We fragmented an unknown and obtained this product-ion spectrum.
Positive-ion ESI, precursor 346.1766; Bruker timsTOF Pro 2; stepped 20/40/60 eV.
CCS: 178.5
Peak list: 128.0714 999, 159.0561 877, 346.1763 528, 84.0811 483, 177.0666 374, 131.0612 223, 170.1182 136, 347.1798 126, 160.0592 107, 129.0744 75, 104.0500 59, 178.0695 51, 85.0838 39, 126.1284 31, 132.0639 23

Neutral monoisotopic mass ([M+H]+): 346.1766 - 1.0073 = 345.1693 Da
48 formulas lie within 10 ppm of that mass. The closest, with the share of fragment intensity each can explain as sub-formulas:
C11H23N9O2S -0.6 ppm, 71%
C18H23N3O4 +1.4 ppm, 88%
C14H27F3NO3P +3.6 ppm, 83%
Best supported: C18H23N3O4, mass error +1.4 ppm, RDBE 9.
So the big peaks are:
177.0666 C9H9N2O2+, loss of C9H15NO2
170.1182 C9H16NO2+, loss of C9H8N2O2
159.0561 C9H7N2O+, loss of C9H17NO3
131.0612 C8H7N2+, loss of C10H17NO4
128.0714 C6H10NO2+, loss of C12H14N2O2
126.1284 C8H16N+, loss of C10H8N2O4
84.0811 C5H10N+, loss of C13H14N2O4; tetrahydropyridinium (piperidine type)
Candidate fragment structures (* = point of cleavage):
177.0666 *OC(=O)c1cn2c(C)cccc2n1
170.1182 *C1CCN(C(=O)OC(C)C)CC1
159.0561 *C(=O)c1cn2c(C)cccc2n1
131.0612 *c1cn2c(C)cccc2n1
The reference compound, Cc1cccc2nc(C(=O)OC3CCN(C(=O)OC(C)C)CC3)cn12, has the formula C18H23N3O4.
